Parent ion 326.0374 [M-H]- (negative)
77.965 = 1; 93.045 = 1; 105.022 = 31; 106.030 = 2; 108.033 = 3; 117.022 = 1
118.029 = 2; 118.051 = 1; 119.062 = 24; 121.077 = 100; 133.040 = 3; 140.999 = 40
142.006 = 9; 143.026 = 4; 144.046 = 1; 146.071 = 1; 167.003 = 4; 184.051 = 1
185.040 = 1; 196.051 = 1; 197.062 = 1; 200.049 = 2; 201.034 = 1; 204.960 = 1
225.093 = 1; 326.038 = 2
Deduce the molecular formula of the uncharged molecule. C13H14ClN3O3S. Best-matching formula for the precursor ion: C13H13ClN3O3S-. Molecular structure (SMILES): O=S(=O)(Nc1cc(O)ccc1Cl)c1cnc2n1CCCC2. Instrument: Bruker timsTOF Pro 2. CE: 60 eV. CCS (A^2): 168.9.
